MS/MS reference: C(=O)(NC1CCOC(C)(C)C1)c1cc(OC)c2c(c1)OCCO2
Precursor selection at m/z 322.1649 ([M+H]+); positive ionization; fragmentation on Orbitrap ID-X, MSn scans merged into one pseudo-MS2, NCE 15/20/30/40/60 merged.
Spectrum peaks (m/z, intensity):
# s 30-100%
167.070 [C9H11O3+], 193.049 [C10H9O4+], 210.076 [C10H12NO4+]
# m 5-30%
95.049 [C6H7O+], 107.013 [C6H3O2+], 137.023 [C7H5O3+], 183.065, 322.165 [C17H24NO5+]
